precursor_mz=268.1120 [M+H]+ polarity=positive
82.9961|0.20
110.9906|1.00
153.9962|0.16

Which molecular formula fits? C12H17N3O2S. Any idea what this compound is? 5-[3-(methylamino)piperidine-1-carbonyl]thiophene-2-carboxamide. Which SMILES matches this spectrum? CNC1CCCN(C(=O)c2ccc(C(N)=O)s2)C1. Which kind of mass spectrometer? Bruker timsTOF Pro 2. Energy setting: 60 eV. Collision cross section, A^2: 164.2.
